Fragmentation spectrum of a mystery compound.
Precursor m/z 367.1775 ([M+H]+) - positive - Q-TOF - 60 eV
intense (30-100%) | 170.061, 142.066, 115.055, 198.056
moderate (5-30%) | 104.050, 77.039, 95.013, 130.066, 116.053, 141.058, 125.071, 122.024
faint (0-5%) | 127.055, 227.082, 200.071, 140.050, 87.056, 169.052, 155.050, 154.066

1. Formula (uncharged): C20H22N4O3
2. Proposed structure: O=C(c1ccc(Oc2ccccc2)nc1)N1CCC(N2CCNC2=O)CC1
3. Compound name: 1-[1-(6-phenoxypyridine-3-carbonyl)piperidin-4-yl]imidazolidin-2-one
